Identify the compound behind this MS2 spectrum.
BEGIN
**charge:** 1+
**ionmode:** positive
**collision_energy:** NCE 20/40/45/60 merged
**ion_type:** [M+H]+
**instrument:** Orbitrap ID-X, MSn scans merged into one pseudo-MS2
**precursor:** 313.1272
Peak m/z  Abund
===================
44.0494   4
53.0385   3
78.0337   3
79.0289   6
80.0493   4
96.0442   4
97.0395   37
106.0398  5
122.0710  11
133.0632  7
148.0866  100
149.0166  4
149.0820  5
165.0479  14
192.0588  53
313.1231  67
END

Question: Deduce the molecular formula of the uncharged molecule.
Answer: C14H15F3N4O
Question: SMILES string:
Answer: Cn1cncc1CN1CC(Oc2ccnc(C(F)(F)F)c2)C1
